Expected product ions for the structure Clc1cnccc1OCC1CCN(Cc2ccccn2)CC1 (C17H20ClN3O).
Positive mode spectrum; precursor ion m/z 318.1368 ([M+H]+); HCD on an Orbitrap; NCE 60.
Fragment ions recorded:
MZ        INTENSITY Annotation
=============================
80.0493   6         C5H6N+
82.0649   17        C5H8N+
92.0493   11        C6H6N+
93.0571   9         C6H7N+
94.0649   6         C6H8N+
96.0806   17        C6H10N+
97.0884   7         C6H11N+
110.0599  44        C6H8NO+
110.0962  19        C7H12N+
121.0759  14        C7H9N2+
189.1385  100       C12H17N2+
239.0947  22        C12H16ClN2O+
